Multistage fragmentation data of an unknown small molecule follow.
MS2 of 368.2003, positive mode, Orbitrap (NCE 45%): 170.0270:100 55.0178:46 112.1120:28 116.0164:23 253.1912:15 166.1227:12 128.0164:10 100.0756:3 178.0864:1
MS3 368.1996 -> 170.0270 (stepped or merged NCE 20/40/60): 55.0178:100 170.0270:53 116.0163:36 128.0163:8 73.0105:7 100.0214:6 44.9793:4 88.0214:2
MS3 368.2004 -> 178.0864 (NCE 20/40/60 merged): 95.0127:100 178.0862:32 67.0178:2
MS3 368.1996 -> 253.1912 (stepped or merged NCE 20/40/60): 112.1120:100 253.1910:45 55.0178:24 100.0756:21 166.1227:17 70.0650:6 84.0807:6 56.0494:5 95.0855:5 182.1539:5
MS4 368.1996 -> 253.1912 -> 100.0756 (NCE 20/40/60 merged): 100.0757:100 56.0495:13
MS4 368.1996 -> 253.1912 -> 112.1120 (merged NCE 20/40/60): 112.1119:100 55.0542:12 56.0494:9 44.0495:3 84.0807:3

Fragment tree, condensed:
C18H30N3O3S+ -(C11H22N2O)-> C7H8NO2S+
C18H30N3O3S+ -(C8H18N2OS)-> C10H12NO2+
C18H30N3O3S+ -(C4H5NOS)-> C14H25N2O2+ -(C9H15NO)-> C5H10NO+
C18H30N3O3S+ -(C4H5NOS)-> C14H25N2O2+ -(C7H11NO2)-> C7H14N+
Which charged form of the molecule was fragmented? [M+H]+. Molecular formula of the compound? C18H29N3O3S. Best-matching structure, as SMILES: Cc1csc(=O)n1CCC(=O)N1CCC(CCN2CCOCC2)CC1.
